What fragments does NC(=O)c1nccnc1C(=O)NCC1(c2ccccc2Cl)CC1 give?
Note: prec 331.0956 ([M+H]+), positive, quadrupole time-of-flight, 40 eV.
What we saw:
130.078 100
129.070 51
165.047 44
125.016 31
150.029 21
137.016 12
128.062 8
115.054 7
79.030 5
127.054 4
163.031 3
122.036 2
Ion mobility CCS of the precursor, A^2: 171.6
